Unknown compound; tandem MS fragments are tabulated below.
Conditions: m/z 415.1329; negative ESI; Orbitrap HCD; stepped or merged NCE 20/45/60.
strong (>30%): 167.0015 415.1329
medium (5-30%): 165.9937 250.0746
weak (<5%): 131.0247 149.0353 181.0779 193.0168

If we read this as [M-H]-, the neutral should be 415.1329 + 1.0073 = 416.1402 Da.
Accurate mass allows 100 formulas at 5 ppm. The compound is C21H22ClFN4O2 (-3.3 ppm, 12 rings plus double bonds).
Which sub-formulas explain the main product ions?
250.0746 C12H13ClN3O-, loss of C9H8FNO
167.0015 C7H4ClN2O-, loss of C14H17FN2O
165.9937 C7H3ClN2O-, loss of C14H18FN2O
131.0247 C7H3N2O-, loss of C14H18ClFN2O
Matched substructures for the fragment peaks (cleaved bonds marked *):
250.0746 *N1CCC(n2c(=O)[nH]c3cc(Cl)ccc32)CC1
167.0015 *n1c(=O)[nH]c2cc(Cl)ccc21
165.9937 *n1c(=O)[nH]c2cc(Cl)ccc21
131.0247 *c1ccc2c(c1)[nH]c(=O)n2*
Record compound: Halopemide [C21H22ClFN4O2] O=C(NCCN1CCC(n2c(=O)[nH]c3cc(Cl)ccc32)CC1)c1ccc(F)cc1
